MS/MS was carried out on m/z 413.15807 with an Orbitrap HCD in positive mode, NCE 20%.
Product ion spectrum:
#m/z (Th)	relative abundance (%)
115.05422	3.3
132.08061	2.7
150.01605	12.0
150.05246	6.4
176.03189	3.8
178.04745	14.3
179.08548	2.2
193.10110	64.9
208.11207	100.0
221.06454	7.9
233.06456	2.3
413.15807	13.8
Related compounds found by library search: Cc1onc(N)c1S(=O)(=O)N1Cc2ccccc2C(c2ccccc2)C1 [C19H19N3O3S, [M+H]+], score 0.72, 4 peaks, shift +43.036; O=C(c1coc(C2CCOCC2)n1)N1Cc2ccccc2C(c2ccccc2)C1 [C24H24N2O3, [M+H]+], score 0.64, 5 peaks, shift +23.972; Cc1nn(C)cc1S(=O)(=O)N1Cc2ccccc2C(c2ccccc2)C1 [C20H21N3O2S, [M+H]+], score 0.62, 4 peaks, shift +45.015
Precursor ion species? [M+H]+
Formulas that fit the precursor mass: C22H19F3N4O (-0.7 ppm), C21H26F2O4S (-2.9 ppm), C18H28Cl2F2N2O2 (+2.9 ppm), C14H26F2N6O2S2 (-4.6 ppm); 78 CHNOPSFCl formulas within 5 ppm
Neutral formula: C22H19F3N4O
Write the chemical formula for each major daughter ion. 221.06454 C7H8F3N4O+, 208.11207 C15H14N+, 193.10110 C15H13+, 115.05422 C9H7+
Precursor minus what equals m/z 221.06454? C15H12
Connectivity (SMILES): O=C(c1nnn(C2CC2)c1C(F)(F)F)N1Cc2ccccc2C(c2ccccc2)C1
